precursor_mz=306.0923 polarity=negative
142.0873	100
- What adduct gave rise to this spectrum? [M-H]-
- Which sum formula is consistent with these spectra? C14H17N3O3S
- Annotate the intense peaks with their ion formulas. 142.0873 C7H12NO2-
- Which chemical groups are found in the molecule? carboxylic acid; amide; imidazole; thiazole
- SMILES: O=C(Cc1cn2ccsc2n1)NC1(C(=O)O)CCCCC1
- Any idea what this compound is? 1-(2-{imidazo[2,1-b][1,3]thiazol-6-yl}acetamido)cyclohexane-1-carboxylic acid
- Instrument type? Bruker timsTOF Pro 2
- Energy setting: 40 eV
- Collision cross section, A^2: 182.7
